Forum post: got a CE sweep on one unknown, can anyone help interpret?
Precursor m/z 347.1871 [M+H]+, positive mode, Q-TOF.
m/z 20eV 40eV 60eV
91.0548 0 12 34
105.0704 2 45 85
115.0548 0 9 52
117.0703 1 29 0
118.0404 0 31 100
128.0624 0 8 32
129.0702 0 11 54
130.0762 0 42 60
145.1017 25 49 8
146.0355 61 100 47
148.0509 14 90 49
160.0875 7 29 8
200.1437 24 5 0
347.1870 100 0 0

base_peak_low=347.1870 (C21H23N4O+); base_peak_high=118.0404 (C6H4N3+)
List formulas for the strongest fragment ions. 200.1437 C14H18N+, 148.0509 C7H6N3O+, 146.0355 C7H4N3O+, 145.1017 C11H13+, 130.0762 C10H10+, 129.0702 C10H9+, 128.0624 C10H8+, 118.0404 C6H4N3+. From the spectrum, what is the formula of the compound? C21H22N4O. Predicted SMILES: C1(N(C(=O)c2cnc3[nH]ncc3c2)C2CC2)CC(c2ccccc2C)C1.
